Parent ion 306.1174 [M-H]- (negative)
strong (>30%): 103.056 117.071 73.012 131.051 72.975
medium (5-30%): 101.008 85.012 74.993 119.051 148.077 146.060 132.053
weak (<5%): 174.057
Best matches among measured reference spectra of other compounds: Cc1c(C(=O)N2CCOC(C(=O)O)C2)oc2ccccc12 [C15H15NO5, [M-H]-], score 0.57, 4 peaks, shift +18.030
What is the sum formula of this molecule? C16H21NO3S
Label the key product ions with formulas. 117.071 C9H9-, 103.056 C8H7-, 73.012 C3H5S-
Report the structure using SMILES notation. C1(CNC(=O)C2(O)CCSC2)CCOC1c1ccccc1
Compound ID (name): 3-hydroxy-N-{[(2R,3S)-2-phenyloxolan-3-yl]methyl}thiolane-3-carboxamide
Which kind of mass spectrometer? Bruker timsTOF Pro 2
Which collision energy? 60 eV
Collision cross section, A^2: 174.5
